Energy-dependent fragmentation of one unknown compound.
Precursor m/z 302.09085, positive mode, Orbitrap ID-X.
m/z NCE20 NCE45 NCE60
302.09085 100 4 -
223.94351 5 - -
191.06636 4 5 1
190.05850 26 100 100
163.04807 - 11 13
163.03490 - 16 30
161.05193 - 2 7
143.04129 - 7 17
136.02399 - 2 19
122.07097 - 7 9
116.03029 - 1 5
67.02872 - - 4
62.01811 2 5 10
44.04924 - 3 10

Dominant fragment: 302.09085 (C13H12F4N3O+) at low energy, 190.05850 (C7H7F3N3+) at high energy.
Which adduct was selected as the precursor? [M+H]+. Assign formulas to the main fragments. 190.05850 C7H7F3N3+; 143.04129 C6H5F2N2+. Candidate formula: C13H11F4N3O. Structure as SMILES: Fc1ccc(OCCNc2cc(C(F)(F)F)ncn2)cc1.
